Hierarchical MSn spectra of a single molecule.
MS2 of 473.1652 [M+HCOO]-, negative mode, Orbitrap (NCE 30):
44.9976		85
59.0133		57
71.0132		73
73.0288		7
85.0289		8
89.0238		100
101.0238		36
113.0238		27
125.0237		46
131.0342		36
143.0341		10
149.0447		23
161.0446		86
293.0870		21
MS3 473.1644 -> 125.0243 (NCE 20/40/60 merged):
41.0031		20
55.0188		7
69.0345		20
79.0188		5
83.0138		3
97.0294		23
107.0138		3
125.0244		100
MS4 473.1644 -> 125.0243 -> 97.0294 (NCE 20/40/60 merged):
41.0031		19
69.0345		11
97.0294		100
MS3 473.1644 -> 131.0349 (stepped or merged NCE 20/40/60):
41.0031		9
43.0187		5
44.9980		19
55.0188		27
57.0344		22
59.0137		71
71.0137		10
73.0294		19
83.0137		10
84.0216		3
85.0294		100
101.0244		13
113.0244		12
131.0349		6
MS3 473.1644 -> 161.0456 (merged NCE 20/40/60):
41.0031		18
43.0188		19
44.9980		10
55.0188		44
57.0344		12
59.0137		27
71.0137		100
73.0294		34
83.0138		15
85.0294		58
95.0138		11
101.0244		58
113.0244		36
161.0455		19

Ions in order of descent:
C21H29O12- -(C15H24O9)-> C6H5O3- -(CO)-> C5H5O2-
C21H29O12- -(C16H22O8)-> C5H7O4-
C21H29O12- -(C15H20O7)-> C6H9O5-
{"formula": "C20H28O10", "smiles": "OCC1OC(OCC2OC(OCC=Cc3ccccc3)C(O)C(O)C2O)C(O)C1O", "name": "Rosarin", "main_genus": "Rhodiola"}
